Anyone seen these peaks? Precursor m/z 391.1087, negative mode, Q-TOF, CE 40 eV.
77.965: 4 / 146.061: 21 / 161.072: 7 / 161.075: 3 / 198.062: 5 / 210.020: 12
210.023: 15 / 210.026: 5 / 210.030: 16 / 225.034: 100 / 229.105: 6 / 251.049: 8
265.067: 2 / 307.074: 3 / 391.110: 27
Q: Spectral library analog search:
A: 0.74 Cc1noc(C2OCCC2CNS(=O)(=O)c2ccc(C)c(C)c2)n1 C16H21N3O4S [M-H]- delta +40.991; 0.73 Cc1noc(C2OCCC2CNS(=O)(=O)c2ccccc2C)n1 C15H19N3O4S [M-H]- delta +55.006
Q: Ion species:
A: [M-H]-
Q: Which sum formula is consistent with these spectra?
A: C17H20N4O5S
Q: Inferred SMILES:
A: Cc1noc(C2CCC(CNS(=O)(=O)c3ccc4c(c3)C(=O)NCC4)O2)n1
